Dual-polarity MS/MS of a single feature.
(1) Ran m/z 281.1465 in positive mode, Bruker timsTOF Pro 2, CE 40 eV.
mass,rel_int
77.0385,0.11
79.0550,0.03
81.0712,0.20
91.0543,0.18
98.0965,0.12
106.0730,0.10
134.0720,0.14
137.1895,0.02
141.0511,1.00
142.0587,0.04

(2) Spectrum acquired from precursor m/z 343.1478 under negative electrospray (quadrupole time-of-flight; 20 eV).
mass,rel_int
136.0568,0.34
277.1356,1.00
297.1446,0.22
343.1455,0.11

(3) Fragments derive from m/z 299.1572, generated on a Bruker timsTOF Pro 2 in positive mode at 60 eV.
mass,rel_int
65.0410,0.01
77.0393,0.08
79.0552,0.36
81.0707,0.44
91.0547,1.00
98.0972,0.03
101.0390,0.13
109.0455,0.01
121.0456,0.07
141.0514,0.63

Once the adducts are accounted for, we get 298.1498 from 281.1465 as [M+H-H2O]+, 298.1496 from 343.1478 as [M+HCOO]-, 298.1499 from 299.1572 as [M+H]+.
Question: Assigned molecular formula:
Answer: C15H20F2N2O2
Question: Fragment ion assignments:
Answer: from the [M+HCOO]- precursor, 297.1446 C15H19F2N2O2-, 277.1356 C15H18FN2O2-, 136.0568 C8H7FN-
Question: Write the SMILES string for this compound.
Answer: O=C(NCc1ccc(C(F)F)cc1)NCC1CCC(O)C1
